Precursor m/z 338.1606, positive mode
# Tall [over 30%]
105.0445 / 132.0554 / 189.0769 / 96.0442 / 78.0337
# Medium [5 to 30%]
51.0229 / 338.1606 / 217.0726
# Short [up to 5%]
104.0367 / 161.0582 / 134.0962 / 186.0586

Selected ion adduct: [M+H]+. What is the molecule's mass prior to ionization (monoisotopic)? 337.1539. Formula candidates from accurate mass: C13H20ClN9 (+0.9 ppm), C18H19N5O2 (-1.6 ppm), C15H25F2NO3S (+3.0 ppm); 19 CHNOPSFCl formulas within 5 ppm. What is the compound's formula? C18H19N5O2. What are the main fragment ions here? 217.0726 C10H9N4O2+, 189.0769 C9H9N4O+, 78.0337 C5H4N+. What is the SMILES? Cc1cccc(NC(=O)Cn2nc(-c3ccccn3)n(C)c2=O)c1C. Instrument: Orbitrap ID-X, MSn scans merged into one pseudo-MS2. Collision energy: NCE 20/30/40/60 merged.
